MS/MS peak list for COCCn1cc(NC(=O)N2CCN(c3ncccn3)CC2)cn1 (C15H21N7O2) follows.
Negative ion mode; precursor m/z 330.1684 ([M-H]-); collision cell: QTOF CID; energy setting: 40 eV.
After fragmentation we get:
strong (>30%): 94.041 163.099
medium (5-30%): 134.072
weak (<5%): 108.056
